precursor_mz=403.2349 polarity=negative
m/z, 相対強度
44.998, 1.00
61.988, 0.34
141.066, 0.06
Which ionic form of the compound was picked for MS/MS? [M+HCOO]-
Elemental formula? C20H30N4O2
Substructure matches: amide; tertiary amine; urea; benzene ring; piperidine
What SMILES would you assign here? CNC(=O)CN1CCC(NC(=O)N2CCC(c3ccccc3)CC2)CC1
Instrument: Orbitrap ID-X
Collision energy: 20% (normalized)
